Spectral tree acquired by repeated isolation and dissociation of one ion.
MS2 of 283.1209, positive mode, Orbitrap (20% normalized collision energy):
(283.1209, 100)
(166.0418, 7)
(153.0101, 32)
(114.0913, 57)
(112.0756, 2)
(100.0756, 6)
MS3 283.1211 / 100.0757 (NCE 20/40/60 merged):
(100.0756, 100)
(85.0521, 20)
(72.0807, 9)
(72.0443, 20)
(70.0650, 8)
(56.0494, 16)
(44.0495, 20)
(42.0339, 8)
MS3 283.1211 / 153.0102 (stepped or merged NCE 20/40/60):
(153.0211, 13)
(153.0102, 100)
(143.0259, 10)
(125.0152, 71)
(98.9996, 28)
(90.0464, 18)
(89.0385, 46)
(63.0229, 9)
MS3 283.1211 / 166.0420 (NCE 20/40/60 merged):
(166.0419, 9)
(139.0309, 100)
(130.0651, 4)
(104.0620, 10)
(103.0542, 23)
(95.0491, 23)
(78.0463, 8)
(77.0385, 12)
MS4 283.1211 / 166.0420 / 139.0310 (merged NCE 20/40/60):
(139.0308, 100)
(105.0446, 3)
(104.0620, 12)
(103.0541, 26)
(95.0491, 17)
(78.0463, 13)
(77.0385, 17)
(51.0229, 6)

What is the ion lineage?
C14H20ClN2O2+, minus C9H10ClNO gives C5H10NO+
C14H20ClN2O2+, minus C6H14N2O gives C8H6ClO+
C14H20ClN2O2+, minus C5H11NO2 gives C9H9ClN+, minus CHN gives C8H8Cl+
What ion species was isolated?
[M+H]+
So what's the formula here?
C14H19ClN2O2
Top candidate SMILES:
Cc1ccc(C(=O)NCC2CN(C)CCO2)cc1Cl
